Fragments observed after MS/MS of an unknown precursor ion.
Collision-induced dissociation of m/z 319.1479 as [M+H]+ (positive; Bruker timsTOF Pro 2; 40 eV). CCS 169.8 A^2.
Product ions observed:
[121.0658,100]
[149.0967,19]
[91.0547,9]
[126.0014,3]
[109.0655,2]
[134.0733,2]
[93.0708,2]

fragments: 149.0967 C10H13O+; 121.0658 C8H9O+; 91.0547 C7H7+
formula: C17H22N2O2S
rdbe: 8
smiles: CCN(C(=O)c1csnc1C)C(C)Cc1ccc(OC)cc1
name: N-ethyl-N-[1-(4-methoxyphenyl)propan-2-yl]-3-methyl-1,2-thiazole-4-carboxamide
